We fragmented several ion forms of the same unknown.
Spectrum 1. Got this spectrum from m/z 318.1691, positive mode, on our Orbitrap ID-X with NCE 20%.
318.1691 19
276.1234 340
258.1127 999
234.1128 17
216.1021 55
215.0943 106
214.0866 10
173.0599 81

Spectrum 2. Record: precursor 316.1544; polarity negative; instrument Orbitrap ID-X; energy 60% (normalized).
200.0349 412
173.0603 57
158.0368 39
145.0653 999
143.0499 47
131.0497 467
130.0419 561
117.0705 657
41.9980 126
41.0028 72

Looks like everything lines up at 317.1618 from 318.1691 as [M+H]+, 317.1617 from 316.1544 as [M-H]- neutral.
Identify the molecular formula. C18H23NO4. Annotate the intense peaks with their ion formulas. from the [M+H]+ precursor, 276.1234 C15H18NO4+, 258.1127 C15H16NO3+, 216.1021 C13H14NO2+, 215.0943 C13H13NO2+, 173.0599 C11H9O2+. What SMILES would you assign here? CC(=O)C1=C(O)C(=O)N(CCCOC(C)C)C1c1ccccc1.
